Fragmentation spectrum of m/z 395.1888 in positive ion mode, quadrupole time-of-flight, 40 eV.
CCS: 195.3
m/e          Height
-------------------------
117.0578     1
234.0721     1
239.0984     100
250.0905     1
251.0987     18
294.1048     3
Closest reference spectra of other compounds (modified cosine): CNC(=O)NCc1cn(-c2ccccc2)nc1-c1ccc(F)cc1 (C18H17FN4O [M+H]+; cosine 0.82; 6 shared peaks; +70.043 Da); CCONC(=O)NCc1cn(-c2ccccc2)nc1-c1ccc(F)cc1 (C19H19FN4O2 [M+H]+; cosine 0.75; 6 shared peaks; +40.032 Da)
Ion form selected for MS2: [M+H]+
Formulas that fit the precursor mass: C24H27ClN2O (+0.8 ppm), C14H25ClF2N8O (+1.9 ppm), C22H23FN4O2 (+2.6 ppm), C19H27ClF4N2 (+4.1 ppm), C13H30F3N4O2PS (+9.1 ppm); 97 CHNOPSFCl formulas within 10 ppm
Give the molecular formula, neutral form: C22H23FN4O2
Product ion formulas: 294.1048 C17H13FN3O+; 251.0987 C16H12FN2+; 239.0984 C15H12FN2+
Structure, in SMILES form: O=C(NCc1cn(-c2ccccc2)nc1-c1ccc(F)cc1)NC1(CO)CCC1
Give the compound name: 1-{[3-(4-fluorophenyl)-1-phenyl-1H-pyrazol-4-yl]methyl}-3-[1-(hydroxymethyl)cyclobutyl]urea
